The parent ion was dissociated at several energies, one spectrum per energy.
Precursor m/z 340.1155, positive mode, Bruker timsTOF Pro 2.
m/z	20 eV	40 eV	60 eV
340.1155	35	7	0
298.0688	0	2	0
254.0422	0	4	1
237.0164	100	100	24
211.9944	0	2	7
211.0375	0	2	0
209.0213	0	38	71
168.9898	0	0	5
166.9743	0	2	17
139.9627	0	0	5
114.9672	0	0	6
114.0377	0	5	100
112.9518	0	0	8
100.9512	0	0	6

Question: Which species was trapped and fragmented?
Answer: [M+H]+
Question: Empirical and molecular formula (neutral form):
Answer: C15H21N3O2S2
Question: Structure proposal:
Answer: CCC(CCO)NC(=O)c1cc2sc(N3CCCC3)nc2s1
